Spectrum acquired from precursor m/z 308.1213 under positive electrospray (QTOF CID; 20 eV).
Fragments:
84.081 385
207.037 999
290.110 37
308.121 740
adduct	[M+H]+
formula	C15H15F2N3O2
fragments	290.110 C15H14F2N3O+, 207.037 C10H5F2N2O+, 84.081 C5H10N+
neutral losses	H2O (water) to 290.110
smiles	C1CC(CO)N(C(=O)c2cnn(-c3ccc(F)cc3F)c2)C1
